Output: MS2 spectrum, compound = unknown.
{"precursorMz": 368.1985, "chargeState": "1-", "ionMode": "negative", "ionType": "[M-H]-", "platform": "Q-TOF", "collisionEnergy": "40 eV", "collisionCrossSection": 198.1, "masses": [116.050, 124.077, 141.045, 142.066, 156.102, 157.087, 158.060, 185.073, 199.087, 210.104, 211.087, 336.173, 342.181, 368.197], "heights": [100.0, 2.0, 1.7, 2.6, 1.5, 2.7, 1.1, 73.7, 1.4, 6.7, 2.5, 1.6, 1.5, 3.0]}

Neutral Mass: 369.2052
Precursor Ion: C21H26N3O3-
Fragments: 210.104 C13H12N3-, 185.073 C11H9N2O-, 116.050 C8H6N-
Formula: C21H27N3O3
Rdbe: 10
Groups: amide; methoxy; benzene ring; indole; piperazine
Smiles: COCCC1(C(=O)N2CCN(C(=O)c3cc4ccccc4[nH]3)CC2)CCC1
Name: 2-{4-[1-(2-methoxyethyl)cyclobutanecarbonyl]piperazine-1-carbonyl}-1H-indole
